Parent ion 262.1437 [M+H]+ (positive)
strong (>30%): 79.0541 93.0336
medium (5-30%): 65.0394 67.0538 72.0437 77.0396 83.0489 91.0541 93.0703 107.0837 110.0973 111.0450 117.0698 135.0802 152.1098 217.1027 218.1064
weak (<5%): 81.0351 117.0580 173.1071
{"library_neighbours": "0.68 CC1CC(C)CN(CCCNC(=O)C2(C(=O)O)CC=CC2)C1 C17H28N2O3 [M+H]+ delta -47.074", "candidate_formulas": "C15H19NO3 (-0.3 ppm), C8H19N7OS (-2.9 ppm), C13H18F3NO (+9.1 ppm); 10 CHNOPSFCl formulas within 10 ppm", "formula": "C15H19NO3", "fragments": "135.0802 C9H11O+; 117.0698 C9H9+; 93.0703 C7H9+; 93.0336 C6H5O+; 91.0541 C7H7+; 79.0541 C6H7+; 77.0396 C6H5+; 67.0538 C5H7+", "smiles": "O=C(NC1CC2(C(=O)O)CC12)C1C2C3CCC(C3)C12", "name": "(1RS,3SR,4SR)-3-[(1R,2S,3R,4R,5S)-tricyclo[3.2.1.0,2,4]octane-3-amido]bicyclo[2.1.0]pentane-1-carboxylic acid", "instrument": "Bruker timsTOF Pro 2", "collision_energy": "40 eV", "ccs": "164.9"}
